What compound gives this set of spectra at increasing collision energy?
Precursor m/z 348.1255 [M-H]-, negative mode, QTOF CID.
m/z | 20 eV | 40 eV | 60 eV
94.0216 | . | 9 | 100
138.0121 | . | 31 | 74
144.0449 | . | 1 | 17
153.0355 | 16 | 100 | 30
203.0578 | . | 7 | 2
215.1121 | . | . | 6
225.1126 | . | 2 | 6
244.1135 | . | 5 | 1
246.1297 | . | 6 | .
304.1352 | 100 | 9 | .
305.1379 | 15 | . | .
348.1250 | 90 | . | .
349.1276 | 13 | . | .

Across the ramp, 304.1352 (C17H19FNO3-) is the base peak at the low end and 94.0216 (C6H3F-) at the high end.
FRAGMENTS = 304.1352 C17H19FNO3-, 153.0355 C8H6FO2-, 144.0449 C9H6NO-, 138.0121 C7H3FO2-, 94.0216 C6H3F-
FORMULA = C18H20FNO5
SMILES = COC(=O)c1cc(F)cc(C(=O)N2C(C(=O)O)CC3CCCCC32)c1
